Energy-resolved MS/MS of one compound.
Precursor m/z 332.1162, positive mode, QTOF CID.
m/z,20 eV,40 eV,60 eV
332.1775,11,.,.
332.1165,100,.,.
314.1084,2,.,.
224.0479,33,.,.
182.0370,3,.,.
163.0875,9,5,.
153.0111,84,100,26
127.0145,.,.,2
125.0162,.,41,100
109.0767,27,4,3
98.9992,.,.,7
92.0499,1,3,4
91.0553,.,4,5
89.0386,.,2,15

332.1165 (C17H19ClN3O2+) rules the low-energy spectrum, and 125.0162 (C7H6Cl+) rules the high-energy one.
1. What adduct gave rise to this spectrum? [M+H]+
2. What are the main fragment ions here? 224.0479 C11H11ClNO2+; 153.0111 C8H6ClO+; 125.0162 C7H6Cl+; 109.0767 C6H9N2+; 89.0386 C7H5+
3. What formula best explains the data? C17H18ClN3O2
4. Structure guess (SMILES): Cc1c(Cl)cccc1C(=O)NCCC(=O)NCc1cccnc1
